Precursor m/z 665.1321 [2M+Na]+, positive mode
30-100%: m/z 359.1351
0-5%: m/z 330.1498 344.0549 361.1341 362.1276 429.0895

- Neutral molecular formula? C12H19NO5S2
- Total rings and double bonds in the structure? 4
- Which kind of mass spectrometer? Bruker timsTOF Pro 2
- Energy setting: 20/40/60 eV combined
- Collision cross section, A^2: 235.5
